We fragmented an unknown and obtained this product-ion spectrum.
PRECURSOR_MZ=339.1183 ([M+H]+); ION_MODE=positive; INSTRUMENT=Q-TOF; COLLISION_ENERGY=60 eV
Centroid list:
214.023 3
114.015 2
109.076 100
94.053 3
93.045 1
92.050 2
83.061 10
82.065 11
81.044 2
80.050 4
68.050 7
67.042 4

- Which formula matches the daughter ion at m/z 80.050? C5H6N+
- Fragment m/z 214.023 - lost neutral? C6H11N3
- Chemical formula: C14H13F3N6O
- Double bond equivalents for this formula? 10
- Give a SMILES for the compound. CC(NC(=O)c1cc2nccc(C(F)(F)F)n2n1)c1ccn(C)n1
